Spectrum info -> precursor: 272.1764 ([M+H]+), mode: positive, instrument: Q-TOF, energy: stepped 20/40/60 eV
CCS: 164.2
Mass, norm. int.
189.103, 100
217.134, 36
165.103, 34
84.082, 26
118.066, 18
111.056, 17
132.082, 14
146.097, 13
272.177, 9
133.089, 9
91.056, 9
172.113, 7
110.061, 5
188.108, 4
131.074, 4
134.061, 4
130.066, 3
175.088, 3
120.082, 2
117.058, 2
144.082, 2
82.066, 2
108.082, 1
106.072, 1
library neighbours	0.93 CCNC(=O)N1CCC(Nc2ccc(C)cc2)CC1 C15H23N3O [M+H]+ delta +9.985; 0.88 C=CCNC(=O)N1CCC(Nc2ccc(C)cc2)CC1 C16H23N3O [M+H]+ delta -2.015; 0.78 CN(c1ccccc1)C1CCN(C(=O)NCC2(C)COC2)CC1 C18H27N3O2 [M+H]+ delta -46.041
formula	C16H21N3O
fragments	217.134 C13H17N2O+, 189.103 C11H13N2O+, 165.103 C9H13N2O+, 146.097 C10H12N+, 132.082 C9H10N+, 118.066 C8H8N+, 111.056 C5H7N2O+, 84.082 C5H10N+
diagnostic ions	84.082 = tetrahydropyridinium (piperidine type)
rdbe	8
smiles	C#CCNC(=O)N1CCC(Nc2cccc(C)c2)CC1
